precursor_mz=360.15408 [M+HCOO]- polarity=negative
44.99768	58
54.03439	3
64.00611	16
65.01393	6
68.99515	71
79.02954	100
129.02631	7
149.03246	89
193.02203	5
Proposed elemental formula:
C15H20F3N3O
What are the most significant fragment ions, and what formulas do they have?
129.02631 C5H3F2N2-, 79.02954 C4H3N2-, 68.99515 CF3-, 54.03439 C3H4N-
Proposed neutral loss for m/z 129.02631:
C11H18FNO3
Groups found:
amide; pyrazole; trifluoromethyl
Please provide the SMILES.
CC(NC(=O)c1cc(C(F)(F)F)nn1C)C1CC2CCC1C2
Proper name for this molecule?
N-(1-bicyclo[2.2.1]hept-2-ylethyl)-1-methyl-3-(trifluoromethyl)-1H-pyrazole-5-carboxamide
Which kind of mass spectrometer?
Orbitrap ID-X
Collision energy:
NCE 60
